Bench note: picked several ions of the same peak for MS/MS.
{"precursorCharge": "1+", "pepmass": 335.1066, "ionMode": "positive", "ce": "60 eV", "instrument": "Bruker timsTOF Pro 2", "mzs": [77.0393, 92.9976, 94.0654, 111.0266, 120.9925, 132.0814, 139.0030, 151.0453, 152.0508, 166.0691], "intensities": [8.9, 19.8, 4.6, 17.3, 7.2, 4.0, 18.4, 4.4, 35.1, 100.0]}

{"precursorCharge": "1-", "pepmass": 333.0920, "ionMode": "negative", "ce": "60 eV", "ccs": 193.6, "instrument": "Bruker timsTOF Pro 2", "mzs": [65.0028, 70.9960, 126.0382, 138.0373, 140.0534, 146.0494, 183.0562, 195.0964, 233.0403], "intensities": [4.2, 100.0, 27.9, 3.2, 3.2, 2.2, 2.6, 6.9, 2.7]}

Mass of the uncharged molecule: 334.0993 from 335.1066 as [M+H]+, 334.0993 from 333.0920 as [M-H]-.
1. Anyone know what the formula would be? C16H18N2O4S
2. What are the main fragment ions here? from the [M+H]+ precursor, 166.0691 C9H12NS+, 139.0030 C6H3O4+, 120.9925 C6HO3+, 111.0266 C6H7S+, 92.9976 C5HO2+
3. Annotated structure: CCc1nc2c(s1)C(N(C)C(=O)c1cc(C(=O)O)co1)CCC2
4. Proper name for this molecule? 5-[(2-ethyl-4,5,6,7-tetrahydro-1,3-benzothiazol-7-yl)(methyl)carbamoyl]furan-3-carboxylic acid
